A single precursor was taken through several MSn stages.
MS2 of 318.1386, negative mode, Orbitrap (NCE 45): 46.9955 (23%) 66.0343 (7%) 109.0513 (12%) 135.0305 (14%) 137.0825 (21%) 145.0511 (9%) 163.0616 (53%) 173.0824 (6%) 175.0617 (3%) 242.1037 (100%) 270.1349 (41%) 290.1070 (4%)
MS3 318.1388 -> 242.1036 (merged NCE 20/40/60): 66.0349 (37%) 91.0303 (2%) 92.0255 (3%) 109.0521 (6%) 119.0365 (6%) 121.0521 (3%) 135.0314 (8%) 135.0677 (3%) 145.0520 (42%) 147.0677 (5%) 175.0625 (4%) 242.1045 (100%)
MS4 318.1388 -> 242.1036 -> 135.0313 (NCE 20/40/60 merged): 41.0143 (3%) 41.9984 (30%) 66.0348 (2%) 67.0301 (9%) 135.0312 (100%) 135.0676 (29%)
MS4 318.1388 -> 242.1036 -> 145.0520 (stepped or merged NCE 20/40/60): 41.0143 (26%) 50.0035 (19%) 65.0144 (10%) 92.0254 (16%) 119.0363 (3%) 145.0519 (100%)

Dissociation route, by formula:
C15H20N5OS- -(C3H8S)-> C12H12N5O- -(C7H9N)-> C5H3N4O-
C15H20N5OS- -(C3H8S)-> C12H12N5O- -(C5H7NO)-> C7H5N4-
Adduct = [M-H]-
Formula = C15H21N5OS
Smiles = CSCCC(C(=O)Nc1n[nH]c(C2CCC2)n1)n1cccc1
